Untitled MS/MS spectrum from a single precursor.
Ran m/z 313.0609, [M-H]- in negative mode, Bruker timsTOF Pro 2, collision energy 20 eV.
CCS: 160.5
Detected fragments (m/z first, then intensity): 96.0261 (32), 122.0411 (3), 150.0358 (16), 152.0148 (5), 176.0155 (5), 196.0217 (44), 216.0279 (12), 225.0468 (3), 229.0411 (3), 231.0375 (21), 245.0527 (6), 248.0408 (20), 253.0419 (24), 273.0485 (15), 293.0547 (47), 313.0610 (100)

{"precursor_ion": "C14H9F4N2O2-", "formula": "C14H10F4N2O2", "groups": "amide; benzene ring; pyridine; aryl fluoride", "smiles": "O=C(Nc1ccc(F)cc1OCC(F)F)c1ccncc1F"}
